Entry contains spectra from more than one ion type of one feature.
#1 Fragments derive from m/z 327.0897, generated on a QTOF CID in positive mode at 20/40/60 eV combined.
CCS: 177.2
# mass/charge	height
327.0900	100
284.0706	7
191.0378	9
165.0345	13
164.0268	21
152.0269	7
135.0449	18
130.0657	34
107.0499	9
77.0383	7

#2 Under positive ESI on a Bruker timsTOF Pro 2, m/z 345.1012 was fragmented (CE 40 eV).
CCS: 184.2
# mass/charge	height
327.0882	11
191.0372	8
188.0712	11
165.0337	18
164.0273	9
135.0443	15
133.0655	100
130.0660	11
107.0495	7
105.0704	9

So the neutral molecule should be 344.0930 from 327.0897 as [M+H-H2O]+, 344.0939 from 345.1012 as [M+H]+.
Give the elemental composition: C18H17ClN2O3
Top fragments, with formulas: from the [M+H]+ precursor, 327.0882 C18H16ClN2O2+, 191.0372 C10H8ClN2+, 188.0712 C11H10NO2+, 130.0660 C9H8N+, 107.0495 C7H7O+
What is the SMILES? COc1cccc(-c2cnc(CNc3cc(CO)ccc3Cl)o2)c1
